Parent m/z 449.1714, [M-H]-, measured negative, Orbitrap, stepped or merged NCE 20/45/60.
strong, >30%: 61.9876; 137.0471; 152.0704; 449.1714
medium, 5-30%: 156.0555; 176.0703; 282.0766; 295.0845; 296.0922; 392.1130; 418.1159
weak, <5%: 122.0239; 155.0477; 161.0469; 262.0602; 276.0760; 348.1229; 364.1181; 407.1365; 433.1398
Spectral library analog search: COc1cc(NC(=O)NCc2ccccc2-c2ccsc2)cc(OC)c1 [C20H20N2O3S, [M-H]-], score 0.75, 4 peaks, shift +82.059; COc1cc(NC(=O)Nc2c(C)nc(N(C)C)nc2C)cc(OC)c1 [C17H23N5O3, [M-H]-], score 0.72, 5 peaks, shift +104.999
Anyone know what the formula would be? C26H22N6O2
Give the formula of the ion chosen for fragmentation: C26H21N6O2-
Fragment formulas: 418.1159 C24H14N6O2-, 296.0922 C18H10N5-, 295.0845 C18H9N5-, 282.0766 C17H8N5-
Write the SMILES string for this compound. COc1cc(OC)cc(-n2c(N)c(-c3nc4ccccc4n3C)c3nc4ccccc4nc32)c1
